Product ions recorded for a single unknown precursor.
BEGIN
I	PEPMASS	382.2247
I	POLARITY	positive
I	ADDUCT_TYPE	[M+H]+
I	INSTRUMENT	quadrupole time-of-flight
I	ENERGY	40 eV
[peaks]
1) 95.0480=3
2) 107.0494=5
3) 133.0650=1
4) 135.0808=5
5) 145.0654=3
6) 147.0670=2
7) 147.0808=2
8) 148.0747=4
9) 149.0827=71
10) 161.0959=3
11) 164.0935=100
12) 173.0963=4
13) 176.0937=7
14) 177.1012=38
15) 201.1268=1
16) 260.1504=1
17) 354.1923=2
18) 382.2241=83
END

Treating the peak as [M+H]+ leaves a neutral of 382.2247 - 1.0073 = 381.2174 Da.
35 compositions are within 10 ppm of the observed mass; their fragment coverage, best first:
C21H27N5O2 +2.5 ppm, 100%
C16H28ClN9 +4.7 ppm, 100%
C20H31NO6 +6.0 ppm, 100%
C16H25F2N9 -7.0 ppm, 100%
C19H26F3N5 +8.9 ppm, 100%
Fragments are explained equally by C21H27N5O2 and C16H28ClN9; identified formula C21H27N5O2 (+2.5 ppm, RDBE 11).
Going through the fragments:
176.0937 C8H10N5+, loss of C13H18O2
164.0935 C7H10N5+, loss of C14H18O2
149.0827 C7H9N4+, loss of C14H19NO2
135.0808 C9H11O+, loss of C12H17N5O
107.0494 C7H7O+, loss of C14H21N5O
Our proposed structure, c1cc(OCC)ccc1C1(CNc2ccc3nnc(CC)n3n2)CCOCC1, matches the formula C21H27N5O2.
